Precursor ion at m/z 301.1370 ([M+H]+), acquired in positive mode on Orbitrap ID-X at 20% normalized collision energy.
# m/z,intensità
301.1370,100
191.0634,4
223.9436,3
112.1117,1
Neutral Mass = 300.1296
Formula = C17H20N2OS
Fragments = 191.0634 C10H11N2S+
Smiles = Cc1nc(-c2cccc(NC(=O)C3CCCCC3)c2)cs1
Name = N-[3-(2-methyl-1,3-thiazol-4-yl)phenyl]cyclohexanecarboxamide
